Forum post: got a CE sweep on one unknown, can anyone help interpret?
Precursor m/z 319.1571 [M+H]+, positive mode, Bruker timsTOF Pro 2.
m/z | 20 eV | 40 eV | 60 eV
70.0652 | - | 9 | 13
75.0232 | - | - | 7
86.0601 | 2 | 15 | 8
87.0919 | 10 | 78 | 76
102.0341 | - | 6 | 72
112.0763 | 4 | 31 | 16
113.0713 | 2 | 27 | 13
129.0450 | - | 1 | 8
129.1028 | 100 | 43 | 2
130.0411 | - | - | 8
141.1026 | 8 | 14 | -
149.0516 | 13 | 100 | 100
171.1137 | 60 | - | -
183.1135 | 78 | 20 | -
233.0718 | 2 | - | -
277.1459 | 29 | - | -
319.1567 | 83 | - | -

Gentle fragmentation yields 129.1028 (C6H13N2O+) as the main ion, while stronger fragmentation makes 149.0516 (C8H6FN2+) the main ion.
1. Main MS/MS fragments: 277.1459 C14H18FN4O+, 183.1135 C9H15N2O2+, 171.1137 C8H15N2O2+, 149.0516 C8H6FN2+, 141.1026 C7H13N2O+, 129.1028 C6H13N2O+, 113.0713 C5H9N2O+, 112.0763 C6H10NO+
2. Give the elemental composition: C16H19FN4O2
3. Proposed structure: CC(=O)N1CCN(C(=O)CCNc2ccc(C#N)cc2F)CC1
